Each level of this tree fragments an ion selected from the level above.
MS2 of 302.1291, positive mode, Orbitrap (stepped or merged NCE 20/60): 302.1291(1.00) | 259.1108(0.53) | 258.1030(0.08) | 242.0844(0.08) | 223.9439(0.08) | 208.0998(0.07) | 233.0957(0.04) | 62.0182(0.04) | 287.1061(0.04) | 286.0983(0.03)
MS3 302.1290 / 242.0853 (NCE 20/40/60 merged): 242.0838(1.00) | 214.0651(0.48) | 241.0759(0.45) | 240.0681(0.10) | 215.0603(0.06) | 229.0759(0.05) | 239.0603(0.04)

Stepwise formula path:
C19H16N3O+, minus C2H6NO gives C17H10N2+
Adduct: [M+H]+
Formula: C19H15N3O
Smiles: COc1cccc(-c2cc(-c3ccccc3)nc(N)c2C#N)c1
Name: 2-amino-4-(3-methoxyphenyl)-6-phenylnicotinonitrile
